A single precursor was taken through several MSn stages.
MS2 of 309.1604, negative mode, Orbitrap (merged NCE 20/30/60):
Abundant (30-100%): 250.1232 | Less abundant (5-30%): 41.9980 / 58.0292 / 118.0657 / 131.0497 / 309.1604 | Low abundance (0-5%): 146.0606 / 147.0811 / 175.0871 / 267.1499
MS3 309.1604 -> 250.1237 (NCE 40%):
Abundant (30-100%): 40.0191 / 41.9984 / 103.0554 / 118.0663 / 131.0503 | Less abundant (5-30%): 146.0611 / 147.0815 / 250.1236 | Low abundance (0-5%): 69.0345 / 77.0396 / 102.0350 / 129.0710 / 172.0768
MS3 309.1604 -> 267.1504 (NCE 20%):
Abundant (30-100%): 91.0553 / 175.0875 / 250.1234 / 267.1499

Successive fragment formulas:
C19H21N2O2- -(C2H5NO)-> C17H16NO-
C19H21N2O2- -(C2H2O)-> C17H19N2O-
ADDUCT	[M-H]-
FORMULA	C19H22N2O2
SMILES	c1ccccc1CC(NC(C)=O)C(=O)NC(C)c1ccccc1
